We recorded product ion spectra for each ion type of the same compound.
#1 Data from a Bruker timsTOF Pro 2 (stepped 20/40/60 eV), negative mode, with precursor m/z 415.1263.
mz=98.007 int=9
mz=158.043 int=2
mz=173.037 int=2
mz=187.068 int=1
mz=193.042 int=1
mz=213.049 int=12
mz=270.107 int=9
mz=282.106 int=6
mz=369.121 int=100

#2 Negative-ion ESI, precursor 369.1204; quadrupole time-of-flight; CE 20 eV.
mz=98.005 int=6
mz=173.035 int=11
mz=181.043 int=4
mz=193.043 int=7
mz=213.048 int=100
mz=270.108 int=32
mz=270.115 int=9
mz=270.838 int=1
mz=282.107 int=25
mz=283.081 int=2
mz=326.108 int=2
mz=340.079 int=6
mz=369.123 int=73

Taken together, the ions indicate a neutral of 370.1281 from 415.1263 as [M+HCOO]-; 370.1277 from 369.1204 as [M-H]-.
FORMULA: C16H20F2N4O2S
FRAGMENTS: from the [M-H]- precursor, 340.079 C14H14F2N4O2S-; 213.048 C9H7F2N2O2-; 193.043 C9H6FN2O2-; 181.043 C8H9N2OS-; 173.035 C9H5N2O2-
NAME: 1-{[2-(2,2-difluoroethoxy)pyridin-4-yl]methyl}-3-[1-(4-methyl-1,3-thiazol-2-yl)propyl]urea
SMILES: CCC(NC(=O)NCc1ccnc(OCC(F)F)c1)c1nc(C)cs1
